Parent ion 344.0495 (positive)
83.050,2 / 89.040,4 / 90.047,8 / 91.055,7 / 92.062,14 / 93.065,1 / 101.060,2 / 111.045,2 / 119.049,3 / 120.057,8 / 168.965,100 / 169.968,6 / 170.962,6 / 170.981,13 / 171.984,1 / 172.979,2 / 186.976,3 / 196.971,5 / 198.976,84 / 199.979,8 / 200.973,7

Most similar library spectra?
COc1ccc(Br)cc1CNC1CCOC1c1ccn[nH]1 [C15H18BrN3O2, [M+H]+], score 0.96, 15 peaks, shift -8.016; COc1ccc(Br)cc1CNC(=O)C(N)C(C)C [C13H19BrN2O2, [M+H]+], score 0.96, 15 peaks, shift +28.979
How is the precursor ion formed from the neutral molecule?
[M+H]+
Top-ranked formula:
C14H18BrNO4
Can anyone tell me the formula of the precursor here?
C14H19BrNO4+
In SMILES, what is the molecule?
COc1ccc(Br)cc1CNC(=O)CCCCC(=O)O
Name:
5-{[(5-bromo-2-methoxyphenyl)methyl]carbamoyl}pentanoic acid
Which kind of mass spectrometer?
Bruker timsTOF Pro 2
Which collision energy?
40 eV
CCS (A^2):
240.0
